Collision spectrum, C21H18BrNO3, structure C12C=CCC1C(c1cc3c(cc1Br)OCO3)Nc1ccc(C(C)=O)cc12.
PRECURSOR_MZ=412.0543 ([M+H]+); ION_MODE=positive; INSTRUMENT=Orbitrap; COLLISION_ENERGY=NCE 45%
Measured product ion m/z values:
+++ [>30%]: 212.9548 [C8H6BrO2+],148.0757 [C9H10NO+] | ++ [5-30%]: 135.0441 [C8H7O2+],106.0651 [C7H8N+],346.0073 [C16H13BrNO3+],172.0759 [C11H10NO+],170.0966 [C12H12N+],130.0652 [C9H8N+],43.0179 [C2H3O+],266.0815 [C16H12NO3+],118.0651 [C8H8N+],146.0601 [C9H8NO+],168.0809 [C12H10N+],290.1179 [C19H16NO2+],212.1073 [C14H14NO+],156.0808 [C11H10N+],210.0917 [C14H12NO+],224.0708,198.0916 [C13H12NO+],185.0835 [C12H11NO+]
